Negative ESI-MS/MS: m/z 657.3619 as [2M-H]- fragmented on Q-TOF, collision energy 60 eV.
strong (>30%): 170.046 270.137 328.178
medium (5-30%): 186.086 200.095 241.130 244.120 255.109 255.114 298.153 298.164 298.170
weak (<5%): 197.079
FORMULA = C17H23N5O2
FRAGMENTS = 328.178 C17H22N5O2-, 298.170 C16H20N5O-, 270.137 C14H16N5O-, 244.120 C12H14N5O-, 200.095 C10H10N5-
SMILES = OCC1CC(Nc2nc3cccnc3nc2NC2CC(CO)C2)C1
